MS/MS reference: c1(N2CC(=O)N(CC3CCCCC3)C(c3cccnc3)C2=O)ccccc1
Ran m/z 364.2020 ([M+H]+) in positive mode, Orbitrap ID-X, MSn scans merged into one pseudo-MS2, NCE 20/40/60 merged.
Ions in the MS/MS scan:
51.023 2 C4H3+
55.054 3 C4H7+
65.038 26 C5H5+
80.049 3 C5H6N+
92.049 21 C6H6N+
95.086 2 C7H11+
105.045 5 C6H5N2+
106.065 10 C7H8N+
107.060 3 C6H7N2+
120.044 100 C7H6NO+
131.060 3 C8H7N2+
135.055 3 C7H7N2O+
175.050 5 C9H7N2O2+
195.092 3 C13H11N2+
268.108 8 C15H14N3O2+
364.202 88 C22H26N3O2+
